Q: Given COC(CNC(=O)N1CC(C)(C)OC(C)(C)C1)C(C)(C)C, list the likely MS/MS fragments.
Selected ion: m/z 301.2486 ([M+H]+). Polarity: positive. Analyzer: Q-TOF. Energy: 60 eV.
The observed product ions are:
73.0661; 56.1
79.0558; 16.3
80.0509; 14.7
82.0661; 100.0
84.0815; 22.8
94.0657; 27.0
96.0815; 56.2
98.0617; 13.7
108.0820; 24.5
109.0887; 20.1
111.1054; 21.4
126.1283; 88.3
CCS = 177.3
